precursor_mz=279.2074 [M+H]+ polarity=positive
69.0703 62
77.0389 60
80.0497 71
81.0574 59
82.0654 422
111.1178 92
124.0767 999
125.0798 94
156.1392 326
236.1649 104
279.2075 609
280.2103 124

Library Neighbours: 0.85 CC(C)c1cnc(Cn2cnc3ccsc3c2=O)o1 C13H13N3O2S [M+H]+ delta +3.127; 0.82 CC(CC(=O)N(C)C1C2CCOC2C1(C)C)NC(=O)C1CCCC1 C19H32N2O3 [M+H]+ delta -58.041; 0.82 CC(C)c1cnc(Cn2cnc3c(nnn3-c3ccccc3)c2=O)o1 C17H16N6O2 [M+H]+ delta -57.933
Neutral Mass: 278.1994
Candidate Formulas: C16H26N2O2 (+2.5 ppm), C14H31O3P (-3.4 ppm), C15H31ClO2 (-4.1 ppm), C9H23FN8O (+8.0 ppm); 8 CHNOPSFCl formulas within 10 ppm
Formula: C16H26N2O2
Fragments: 156.1392 C9H18NO+; 124.0767 C7H10NO+; 82.0654 C5H8N+
Groups: amide
Smiles: CCC1CCC(C(=O)NC(C)c2c(C)noc2C)CC1
Name: (1s,4r)-N-[1-(3,5-dimethyl-1,2-oxazol-4-yl)ethyl]-4-ethylcyclohexane-1-carboxamide
Instrument: Bruker timsTOF Pro 2
Collision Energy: 20/40/60 eV combined
Ccs: 174.6
